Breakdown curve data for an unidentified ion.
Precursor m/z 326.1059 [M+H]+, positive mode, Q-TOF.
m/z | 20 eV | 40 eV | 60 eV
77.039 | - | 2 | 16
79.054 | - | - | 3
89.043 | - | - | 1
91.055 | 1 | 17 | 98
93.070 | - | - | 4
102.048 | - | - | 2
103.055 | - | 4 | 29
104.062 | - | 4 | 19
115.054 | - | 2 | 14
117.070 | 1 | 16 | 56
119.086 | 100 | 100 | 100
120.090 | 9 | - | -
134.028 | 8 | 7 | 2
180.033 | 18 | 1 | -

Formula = C15H19NO5S
Smiles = CCc1ccccc1CC(=O)N1CCS(=O)(=O)CC1C(=O)O
